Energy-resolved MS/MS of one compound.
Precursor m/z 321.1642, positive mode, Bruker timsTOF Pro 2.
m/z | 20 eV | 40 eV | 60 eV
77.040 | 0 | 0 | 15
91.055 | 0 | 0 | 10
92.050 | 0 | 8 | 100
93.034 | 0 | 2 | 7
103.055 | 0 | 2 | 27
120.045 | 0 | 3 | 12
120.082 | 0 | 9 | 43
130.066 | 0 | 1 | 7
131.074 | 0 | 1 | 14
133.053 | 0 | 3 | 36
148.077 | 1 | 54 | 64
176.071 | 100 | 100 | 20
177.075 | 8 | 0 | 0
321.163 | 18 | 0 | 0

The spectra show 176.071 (C10H10NO2+) as the strongest signal at low energy, with 92.050 (C6H6N+) taking its place at high energy.
{"adduct": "[M+H]+", "fragments": "176.071 C10H10NO2+, 148.077 C9H10NO+, 133.053 C8H7NO+, 131.074 C9H9N+, 120.082 C8H10N+, 120.045 C7H6NO+, 92.050 C6H6N+, 77.040 C6H5+", "formula": "C17H24N2O2S", "smiles": "CCC(=O)Nc1cccc(C(=O)N2CCSC(C(C)C)C2)c1"}
